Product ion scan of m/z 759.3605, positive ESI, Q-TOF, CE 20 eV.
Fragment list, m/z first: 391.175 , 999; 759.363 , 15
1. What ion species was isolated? [2M+Na]+
2. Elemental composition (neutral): C20H24N4O3
